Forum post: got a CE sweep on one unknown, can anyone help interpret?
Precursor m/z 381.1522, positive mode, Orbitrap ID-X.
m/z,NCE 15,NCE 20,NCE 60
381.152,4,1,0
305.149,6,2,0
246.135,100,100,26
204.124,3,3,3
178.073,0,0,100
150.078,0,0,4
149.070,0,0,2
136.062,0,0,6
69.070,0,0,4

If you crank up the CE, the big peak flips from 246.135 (C12H16N5O+) to 178.073 (C7H8N5O+).
adduct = [M+H]+
formula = C15H20N6O6
class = Purine nucleosides
name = Trabodenoson
smiles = n1(C2OC(CO[N+](=O)[O-])C(O)C2O)cnc2c(NC3CCCC3)ncnc21
